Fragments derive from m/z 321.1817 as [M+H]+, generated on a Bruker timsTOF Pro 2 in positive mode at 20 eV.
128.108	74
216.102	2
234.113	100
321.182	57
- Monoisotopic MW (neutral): 320.1736
- Formulas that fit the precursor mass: C17H24N2O4 (+2.5 ppm), C15H21FN6O (-5.2 ppm), C14H28N2O4S (-8.0 ppm); 26 CHNOPSFCl formulas within 10 ppm
- What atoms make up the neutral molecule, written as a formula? C17H24N2O4
- Give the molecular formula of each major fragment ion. 234.113 C13H16NO3+; 128.108 C7H14NO+
- Contained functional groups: carboxylic acid; tertiary amine; benzene ring; morpholine
- Best-matching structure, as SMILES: CC(CN1CCOCC1)N1CCOc2c(cccc2C(=O)O)C1
